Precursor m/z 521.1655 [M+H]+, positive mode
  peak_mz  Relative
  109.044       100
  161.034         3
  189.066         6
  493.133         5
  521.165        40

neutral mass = 520.1581
formula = C27H25FN4O4S
fragments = 493.133 C25H22FN4O4S+, 109.044 C7H6F+
neutral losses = C2H4 (ethylene) to 493.133
class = Benzoic acids and derivatives
smiles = CCOC(=O)c1ccc(-n2cc(Cc3cnc(OCC)nc3)c(=O)nc2SCc2ccc(F)cc2)cc1
instrument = Orbitrap ID-X
collision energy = NCE 20%
